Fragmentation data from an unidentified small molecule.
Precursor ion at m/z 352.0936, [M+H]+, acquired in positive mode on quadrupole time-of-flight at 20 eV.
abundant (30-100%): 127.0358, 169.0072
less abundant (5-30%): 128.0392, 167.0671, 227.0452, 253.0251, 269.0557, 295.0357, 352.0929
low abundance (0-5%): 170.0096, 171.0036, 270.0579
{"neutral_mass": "351.0853", "precursor_ion": "C16H16F2N3O2S+", "fragments": "295.0357 C13H9F2N2O2S+, 253.0251 C11H7F2N2OS+, 227.0452 C10H9F2N2S+, 169.0072 C6H5N2O2S+, 167.0671 C10H9F2+, 127.0358 C7H5F2+", "formula": "C16H15F2N3O2S", "rdbe": "10", "groups": "amide; benzene ring; thiazole; aryl fluoride", "smiles": "CC(=O)Nc1nc(C(=O)N(Cc2ccc(F)cc2F)C2CC2)cs1"}
